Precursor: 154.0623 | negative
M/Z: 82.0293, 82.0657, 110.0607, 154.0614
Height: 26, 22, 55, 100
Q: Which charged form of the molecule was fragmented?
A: [M-H]-
Q: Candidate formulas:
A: C6H9N3O2 (+0.6 ppm)
Q: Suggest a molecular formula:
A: C6H9N3O2
Q: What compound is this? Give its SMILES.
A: Cn1cc(CCC(=O)O)nn1
Q: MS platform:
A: Orbitrap ID-X
Q: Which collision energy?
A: NCE 20
